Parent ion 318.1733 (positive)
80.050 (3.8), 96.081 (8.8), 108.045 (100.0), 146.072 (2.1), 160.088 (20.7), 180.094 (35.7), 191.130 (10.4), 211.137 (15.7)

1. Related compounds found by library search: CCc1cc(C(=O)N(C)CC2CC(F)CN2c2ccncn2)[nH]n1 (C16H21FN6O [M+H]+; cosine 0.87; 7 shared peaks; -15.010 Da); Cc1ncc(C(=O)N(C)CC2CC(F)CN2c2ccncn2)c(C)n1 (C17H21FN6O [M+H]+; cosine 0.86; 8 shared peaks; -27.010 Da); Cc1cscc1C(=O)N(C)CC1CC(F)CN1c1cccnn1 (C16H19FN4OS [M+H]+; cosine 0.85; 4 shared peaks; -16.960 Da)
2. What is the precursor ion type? [M+H]+
3. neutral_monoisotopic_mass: 317.1652
4. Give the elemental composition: C16H20FN5O
5. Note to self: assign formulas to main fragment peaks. 211.137 C10H16FN4+; 191.130 C10H15N4+; 180.094 C9H11FN3+; 108.045 C6H6NO+; 96.081 C6H10N+
6. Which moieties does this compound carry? amide; pyrrolidine; pyrimidine
7. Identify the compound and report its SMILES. Cc1[nH]ccc1C(=O)N(C)CC1CC(F)CN1c1ccncn1
8. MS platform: Bruker timsTOF Pro 2
9. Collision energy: 40 eV
10. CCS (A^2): 176.4
